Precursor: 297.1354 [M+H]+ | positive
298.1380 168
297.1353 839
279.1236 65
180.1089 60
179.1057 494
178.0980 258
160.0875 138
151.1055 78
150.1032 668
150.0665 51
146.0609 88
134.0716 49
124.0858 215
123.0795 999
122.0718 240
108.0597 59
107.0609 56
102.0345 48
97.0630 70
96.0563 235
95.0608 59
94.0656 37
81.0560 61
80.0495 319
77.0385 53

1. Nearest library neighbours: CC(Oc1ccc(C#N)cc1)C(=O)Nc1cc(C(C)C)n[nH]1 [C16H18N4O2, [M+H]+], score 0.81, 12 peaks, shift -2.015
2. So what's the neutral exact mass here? 296.1273
3. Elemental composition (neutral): C16H16N4O2
4. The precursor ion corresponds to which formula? C16H17N4O2+
5. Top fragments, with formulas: 178.0980 C9H12N3O+; 150.1032 C8H12N3+; 123.0795 C8H11O+; 122.0718 C6H8N3+; 96.0563 C4H6N3+
6. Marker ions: 77.0385 = phenyl
7. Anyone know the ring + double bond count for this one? 11
8. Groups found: amide, nitrile, benzene ring, pyrazole
9. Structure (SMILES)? C(C)(Oc1ccc(C#N)cc1)C(=O)Nc1cc(C2CC2)n[nH]1
10. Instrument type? Bruker timsTOF Pro 2
11. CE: 20/40/60 eV combined
12. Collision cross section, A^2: 181.9
